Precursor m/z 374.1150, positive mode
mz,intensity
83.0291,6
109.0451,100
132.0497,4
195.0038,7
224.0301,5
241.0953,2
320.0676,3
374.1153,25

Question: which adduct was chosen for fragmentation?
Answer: [M+H]+
Question: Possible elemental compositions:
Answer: C16H18F3N3O2S (+1.5 ppm), C13H25ClNO7P (+5.4 ppm), C20H21Cl2N3 (-9.5 ppm); 120 CHNOPSFCl formulas within 10 ppm
Question: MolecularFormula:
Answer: C16H18F3N3O2S
Question: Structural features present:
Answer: sulfonamide; benzene ring; pyrazole; aryl fluoride
Question: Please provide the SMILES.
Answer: O=S(=O)(c1cnn(CC(F)F)c1)N(Cc1ccc(F)cc1)CC1CC1
Question: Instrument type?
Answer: Bruker timsTOF Pro 2
Question: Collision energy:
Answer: 20/40/60 eV combined
Question: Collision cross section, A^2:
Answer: 177.9
